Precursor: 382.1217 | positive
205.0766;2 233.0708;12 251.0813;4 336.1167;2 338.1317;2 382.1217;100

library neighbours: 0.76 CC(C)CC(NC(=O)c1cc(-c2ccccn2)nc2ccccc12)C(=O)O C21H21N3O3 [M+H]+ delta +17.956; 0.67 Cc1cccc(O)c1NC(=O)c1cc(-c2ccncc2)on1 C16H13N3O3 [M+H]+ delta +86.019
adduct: [M+H]+
formula: C20H19N3O3S
fragments: 233.0708 C15H9N2O+
smiles: CSCCC(NC(=O)c1cc(-c2ccccn2)nc2ccccc12)C(=O)O
instrument: Orbitrap ID-X
collision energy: 20% (normalized)
